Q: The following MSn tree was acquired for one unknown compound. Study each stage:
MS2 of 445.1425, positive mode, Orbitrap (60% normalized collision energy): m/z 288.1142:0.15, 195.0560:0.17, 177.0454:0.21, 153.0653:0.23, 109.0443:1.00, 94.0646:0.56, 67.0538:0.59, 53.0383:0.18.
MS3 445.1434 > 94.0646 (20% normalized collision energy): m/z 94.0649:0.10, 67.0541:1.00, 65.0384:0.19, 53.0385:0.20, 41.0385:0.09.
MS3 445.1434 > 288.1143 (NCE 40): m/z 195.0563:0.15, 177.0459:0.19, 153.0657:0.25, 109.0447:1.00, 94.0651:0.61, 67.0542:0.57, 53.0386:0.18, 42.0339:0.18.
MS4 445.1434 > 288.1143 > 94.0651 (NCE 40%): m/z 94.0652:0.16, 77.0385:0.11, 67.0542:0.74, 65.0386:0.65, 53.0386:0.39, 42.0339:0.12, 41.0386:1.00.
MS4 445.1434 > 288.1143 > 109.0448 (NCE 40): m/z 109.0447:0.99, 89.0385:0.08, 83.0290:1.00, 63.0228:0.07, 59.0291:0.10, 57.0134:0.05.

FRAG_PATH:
C22H23ClFN4O3+ -(C16H15ClFN3O3)-> C6H8N+
C22H23ClFN4O3+ -(C7H8ClNO)-> C15H15FN3O2+ -(C9H7FN2O2)-> C6H8N+
C22H23ClFN4O3+ -(C7H8ClNO)-> C15H15FN3O2+ -(C8H9N3O2)-> C7H6F+
Q: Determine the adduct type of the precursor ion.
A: [M+H]+
Q: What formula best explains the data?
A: C22H22ClFN4O3
Q: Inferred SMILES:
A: c1(F)ccc(Cc2nnc(C3CCCN(C(=O)Nc4cc(Cl)ccc4OC)C3)o2)cc1
